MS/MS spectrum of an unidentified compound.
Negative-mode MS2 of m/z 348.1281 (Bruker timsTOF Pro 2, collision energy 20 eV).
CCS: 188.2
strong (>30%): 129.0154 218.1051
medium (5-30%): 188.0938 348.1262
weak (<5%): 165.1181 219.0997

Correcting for [M-H]-, the parent compound comes out at 348.1281 + 1.0073 = 349.1354 Da.
Mass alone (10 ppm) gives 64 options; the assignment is C16H17F2N5O2, error +1.0 ppm, RDBE 10.
Here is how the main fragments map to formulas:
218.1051 C10H12N5O-, loss of C6H4F2O
188.0938 C9H10N5-, loss of C7H6F2O2
129.0154 C6H3F2O-, loss of C10H13N5O
The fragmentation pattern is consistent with C(Nc1cc(CC)nc2ncnn12)C(O)COc1ccc(F)c(F)c1, formula C16H17F2N5O2.
